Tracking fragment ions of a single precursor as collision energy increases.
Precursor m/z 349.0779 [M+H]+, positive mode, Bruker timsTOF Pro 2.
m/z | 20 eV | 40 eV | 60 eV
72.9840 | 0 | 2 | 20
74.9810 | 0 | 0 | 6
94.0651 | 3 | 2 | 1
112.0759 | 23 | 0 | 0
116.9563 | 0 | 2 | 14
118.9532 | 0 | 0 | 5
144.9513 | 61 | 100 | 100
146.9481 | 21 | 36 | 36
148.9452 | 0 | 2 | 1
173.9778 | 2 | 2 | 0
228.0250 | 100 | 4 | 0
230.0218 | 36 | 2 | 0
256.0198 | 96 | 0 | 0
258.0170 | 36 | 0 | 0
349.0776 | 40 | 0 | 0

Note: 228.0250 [C10H11ClNOS+] is the top peak at low CE, replaced by 144.9513 [C5H2ClOS+] once the energy is high.
Annotate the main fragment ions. 256.0198 C11H11ClNO2S+, 228.0250 C10H11ClNOS+, 144.9513 C5H2ClOS+, 116.9563 C4H2ClS+, 112.0759 C6H10NO+
Candidate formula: C17H17ClN2O2S
Which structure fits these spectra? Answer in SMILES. O=C(Nc1ccccc1)C1CCN(C(=O)c2ccc(Cl)s2)CC1
